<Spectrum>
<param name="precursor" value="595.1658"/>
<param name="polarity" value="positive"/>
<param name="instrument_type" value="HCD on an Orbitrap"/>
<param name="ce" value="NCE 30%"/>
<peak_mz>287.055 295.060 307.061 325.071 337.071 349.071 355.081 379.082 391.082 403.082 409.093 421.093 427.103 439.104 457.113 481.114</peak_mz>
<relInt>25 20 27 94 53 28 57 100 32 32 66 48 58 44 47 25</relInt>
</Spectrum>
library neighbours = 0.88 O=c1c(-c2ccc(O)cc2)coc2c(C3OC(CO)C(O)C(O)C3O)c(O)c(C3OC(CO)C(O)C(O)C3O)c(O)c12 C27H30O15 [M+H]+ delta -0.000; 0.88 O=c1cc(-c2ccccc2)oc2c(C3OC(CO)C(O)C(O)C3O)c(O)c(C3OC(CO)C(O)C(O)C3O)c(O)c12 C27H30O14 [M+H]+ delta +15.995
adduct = [M+H]+
formula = C27H30O15
precursor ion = C27H31O15+
np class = Shikimates and Phenylpropanoids; Flavonoids; Flavones
smiles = O=c1cc(-c2ccc(O)cc2)oc2c(C3OC(CO)C(O)C(O)C3O)c(O)c(C3OC(CO)C(O)C(O)C3O)c(O)c12
name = Vicenin 2
reported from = Passiflora incarnata, Citrus reticulata and 83 more
